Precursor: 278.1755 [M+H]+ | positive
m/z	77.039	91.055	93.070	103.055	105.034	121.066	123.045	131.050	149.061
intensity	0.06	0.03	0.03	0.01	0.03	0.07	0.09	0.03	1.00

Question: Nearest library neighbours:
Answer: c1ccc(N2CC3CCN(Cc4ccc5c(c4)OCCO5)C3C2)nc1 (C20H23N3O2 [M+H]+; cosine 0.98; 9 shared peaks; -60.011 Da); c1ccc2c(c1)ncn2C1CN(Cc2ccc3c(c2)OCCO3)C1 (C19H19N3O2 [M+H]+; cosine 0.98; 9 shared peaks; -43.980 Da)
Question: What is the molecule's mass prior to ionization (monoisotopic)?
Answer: 277.1678
Question: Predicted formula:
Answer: C16H23NO3
Question: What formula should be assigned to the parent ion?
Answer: C16H24NO3+
Question: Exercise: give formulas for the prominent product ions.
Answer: 149.061 C9H9O2+; 123.045 C7H7O2+; 121.066 C8H9O+
Question: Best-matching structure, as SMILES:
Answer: CCOC1CCCN(Cc2ccc3c(c2)OCCO3)C1
Question: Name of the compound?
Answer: 1-[(2,3-dihydro-1,4-benzodioxin-6-yl)methyl]-3-ethoxypiperidine
Question: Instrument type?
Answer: Bruker timsTOF Pro 2
Question: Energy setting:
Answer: 40 eV
Question: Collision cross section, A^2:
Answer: 164.9
